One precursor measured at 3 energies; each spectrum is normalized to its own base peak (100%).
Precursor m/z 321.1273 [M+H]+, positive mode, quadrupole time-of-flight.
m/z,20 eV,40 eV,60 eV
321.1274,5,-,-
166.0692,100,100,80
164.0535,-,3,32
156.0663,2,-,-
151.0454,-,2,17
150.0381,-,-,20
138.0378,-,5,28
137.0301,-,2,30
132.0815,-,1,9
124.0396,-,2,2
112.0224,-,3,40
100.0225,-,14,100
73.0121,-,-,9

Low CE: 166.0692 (C9H12NS+) most intense. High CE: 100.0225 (C4H6NS+) most intense.
{"formula": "C16H20N2O3S", "smiles": "c1(C)csc(C2(NC(=O)c3ccc(COC)o3)CCCC2)n1"}
